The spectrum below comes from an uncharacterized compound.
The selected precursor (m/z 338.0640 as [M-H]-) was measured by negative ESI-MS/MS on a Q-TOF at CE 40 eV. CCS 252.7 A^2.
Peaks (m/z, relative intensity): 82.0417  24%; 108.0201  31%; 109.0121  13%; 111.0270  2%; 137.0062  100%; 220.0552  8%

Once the [M-H]- adduct is accounted for, M = 338.0640 + 1.0073 = 339.0713 Da.
91 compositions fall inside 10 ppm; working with C14H17N3O3S2 (+0.4 ppm; RDBE 8).
Explained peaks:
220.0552 C10H10N3OS-, loss of C4H6O2S
137.0062 C7H5OS-, loss of C7H11N3O2S
109.0121 C6H5S-, loss of C8H11N3O3S
108.0201 C4H2N3O-, loss of C10H14O2S2
82.0417 C3H4N3-, loss of C11H12O3S2
Possible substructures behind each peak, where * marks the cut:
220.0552 *n1nccc1NC(=O)Cc1ccc(C)s1
137.0062 *C(=O)Cc1ccc(C)s1
109.0121 *Cc1ccc(C)s1
108.0201 *C(=O)Nc1ccnn1*
Matched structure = N-[1-(1,1-dioxo-1lambda6-thiolan-3-yl)-1H-pyrazol-5-yl]-2-(5-methylthiophen-2-yl)acetamide, C14H17N3O3S2, Cc1ccc(CC(=O)Nc2ccnn2C2CCS(=O)(=O)C2)s1
